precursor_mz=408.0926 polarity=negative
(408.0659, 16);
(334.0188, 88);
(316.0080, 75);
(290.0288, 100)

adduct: [M-H]-
formula: C18H24BrN3O3
fragments: 334.0188 C14H13BrN3O2-; 316.0080 C14H11BrN3O-; 290.0288 C13H13BrN3-
smiles: CC(C)(C)OC(=O)N1C2CCC(C2)C1C(=O)Nc1ccc(Br)cc1N
instrument: Orbitrap ID-X
collision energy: 20% (normalized)
